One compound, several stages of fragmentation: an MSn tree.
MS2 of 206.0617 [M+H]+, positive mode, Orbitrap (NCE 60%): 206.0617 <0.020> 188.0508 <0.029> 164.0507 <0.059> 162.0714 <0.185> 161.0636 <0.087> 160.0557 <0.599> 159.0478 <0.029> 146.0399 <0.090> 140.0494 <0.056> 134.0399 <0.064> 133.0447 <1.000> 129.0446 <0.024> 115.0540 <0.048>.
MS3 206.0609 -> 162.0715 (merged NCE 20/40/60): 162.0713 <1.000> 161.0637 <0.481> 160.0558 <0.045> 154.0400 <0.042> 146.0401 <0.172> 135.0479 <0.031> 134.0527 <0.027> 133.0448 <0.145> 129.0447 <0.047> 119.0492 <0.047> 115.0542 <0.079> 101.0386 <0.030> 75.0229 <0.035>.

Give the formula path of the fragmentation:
C11H9FNO2+ -(CO2)-> C10H9FN+
Formula: C11H8FNO2. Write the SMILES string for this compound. Cc1nc2cc(F)ccc2cc1C(=O)O. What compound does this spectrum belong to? 7-fluoro-2-methylquinoline-3-carboxylic acid.
